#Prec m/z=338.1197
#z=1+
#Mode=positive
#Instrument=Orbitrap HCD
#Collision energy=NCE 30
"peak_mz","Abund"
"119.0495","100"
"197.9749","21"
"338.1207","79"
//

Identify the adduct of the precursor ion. [M+Na]+. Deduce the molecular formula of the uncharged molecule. C18H21NO2S. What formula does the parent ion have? C18H21NNaO2S+. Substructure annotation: amide, benzene ring, piperidine, thiophene. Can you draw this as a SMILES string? Cc1ccccc1OCC(=O)N1CCC(c2ccsc2)CC1.
